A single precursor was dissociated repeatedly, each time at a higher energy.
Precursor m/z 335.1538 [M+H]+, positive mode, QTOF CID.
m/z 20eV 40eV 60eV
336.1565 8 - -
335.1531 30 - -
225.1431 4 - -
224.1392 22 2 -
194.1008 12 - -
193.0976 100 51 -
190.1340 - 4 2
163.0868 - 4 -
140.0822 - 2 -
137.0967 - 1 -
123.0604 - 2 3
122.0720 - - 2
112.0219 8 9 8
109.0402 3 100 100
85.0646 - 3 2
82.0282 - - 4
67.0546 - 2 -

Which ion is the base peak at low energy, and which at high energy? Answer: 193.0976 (C10H13N2O2+) and 109.0402 (C5H5N2O+), respectively.
1. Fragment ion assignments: 224.1392 C11H18N3O2+; 193.0976 C10H13N2O2+; 109.0402 C5H5N2O+
2. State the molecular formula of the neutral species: C16H22N4O2S
3. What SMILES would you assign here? N(C)(CCc1nccs1)C(=O)c1cnn(C2CCOCC2)c1C
